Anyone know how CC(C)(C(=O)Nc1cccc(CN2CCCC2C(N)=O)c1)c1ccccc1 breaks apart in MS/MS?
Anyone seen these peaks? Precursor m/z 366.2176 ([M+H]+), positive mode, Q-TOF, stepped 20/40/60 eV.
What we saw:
- Strong: 321.197 366.219
- Medium: 91.054 95.086 119.086 132.045 182.097 196.076 210.092 224.144 252.139
- Weak: 105.070
CCS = 191.6
